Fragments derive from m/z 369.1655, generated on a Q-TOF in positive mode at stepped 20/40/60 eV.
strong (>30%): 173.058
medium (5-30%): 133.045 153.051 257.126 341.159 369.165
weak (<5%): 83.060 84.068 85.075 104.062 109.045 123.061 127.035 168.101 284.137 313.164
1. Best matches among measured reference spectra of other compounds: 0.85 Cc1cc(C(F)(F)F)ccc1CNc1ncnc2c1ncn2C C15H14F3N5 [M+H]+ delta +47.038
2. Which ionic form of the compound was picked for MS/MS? [M+H]+
3. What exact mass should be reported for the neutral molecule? 368.1572
4. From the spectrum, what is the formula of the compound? C16H19F3N6O
5. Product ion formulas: 257.126 C13H16F3N2+, 153.051 C9H7F2+, 133.045 C9H6F+
6. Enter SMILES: Cc1cc(C(F)(F)F)ccc1CN1CCN(C(=O)Cn2cnnn2)CC1
